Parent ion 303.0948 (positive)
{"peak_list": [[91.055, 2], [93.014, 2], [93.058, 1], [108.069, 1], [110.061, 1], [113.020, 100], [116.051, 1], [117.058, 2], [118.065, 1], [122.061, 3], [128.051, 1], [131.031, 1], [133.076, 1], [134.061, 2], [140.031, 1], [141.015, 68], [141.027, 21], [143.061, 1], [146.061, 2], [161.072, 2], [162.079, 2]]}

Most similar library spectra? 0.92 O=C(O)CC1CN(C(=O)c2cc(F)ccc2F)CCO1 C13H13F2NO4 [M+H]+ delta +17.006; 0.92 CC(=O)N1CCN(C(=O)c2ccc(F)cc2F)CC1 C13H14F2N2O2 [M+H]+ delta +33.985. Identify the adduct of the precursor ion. [M+H]+. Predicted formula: C16H12F2N2O2. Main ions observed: 141.015 C7H3F2O+, 113.020 C6H3F2+. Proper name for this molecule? 3,4-difluoro-N-(2-oxo-1,2,3,4-tetrahydroquinolin-7-yl)benzamide. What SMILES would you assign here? O=C1CCc2ccc(NC(=O)c3ccc(F)c(F)c3)cc2N1. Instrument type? Bruker timsTOF Pro 2. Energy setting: 60 eV. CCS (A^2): 177.7.
